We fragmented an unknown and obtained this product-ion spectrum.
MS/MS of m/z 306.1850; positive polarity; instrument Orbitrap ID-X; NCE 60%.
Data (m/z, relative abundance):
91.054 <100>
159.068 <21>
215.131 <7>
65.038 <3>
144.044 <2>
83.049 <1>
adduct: [M+H]+
formula: C21H23NO
smiles: CC1(C)CC(=O)C=C(N(Cc2ccccc2)c2ccccc2)C1
name: 3-(benzylanilino)-5,5-dimethyl-2-cyclohexen-1-one
